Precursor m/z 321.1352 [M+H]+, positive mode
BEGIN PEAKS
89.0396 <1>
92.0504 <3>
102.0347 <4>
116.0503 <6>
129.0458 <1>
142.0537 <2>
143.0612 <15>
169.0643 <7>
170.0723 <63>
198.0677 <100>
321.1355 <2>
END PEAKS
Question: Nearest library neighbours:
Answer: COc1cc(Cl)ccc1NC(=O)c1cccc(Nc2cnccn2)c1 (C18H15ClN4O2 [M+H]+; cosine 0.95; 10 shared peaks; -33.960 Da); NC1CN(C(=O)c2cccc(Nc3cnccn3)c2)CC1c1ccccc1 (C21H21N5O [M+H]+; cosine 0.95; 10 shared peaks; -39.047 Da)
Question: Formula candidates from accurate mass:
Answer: C12H22Cl2N6 (-1.2 ppm), C18H16N4O2 (+1.9 ppm), C12H21ClN4O4 (+8.7 ppm); 51 CHNOPSFCl formulas within 10 ppm
Question: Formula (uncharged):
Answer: C18H16N4O2
Question: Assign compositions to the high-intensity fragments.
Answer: 198.0677 C11H8N3O+, 170.0723 C10H8N3+, 102.0347 C7H4N+
Question: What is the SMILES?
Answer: COc1ccccc1NC(=O)c1cccc(Nc2cnccn2)c1
Question: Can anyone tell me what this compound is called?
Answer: N-(2-methoxyphenyl)-3-[(pyrazin-2-yl)amino]benzamide
Question: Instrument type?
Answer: Bruker timsTOF Pro 2
Question: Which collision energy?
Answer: 20/40/60 eV combined
Question: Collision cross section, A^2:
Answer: 181.2
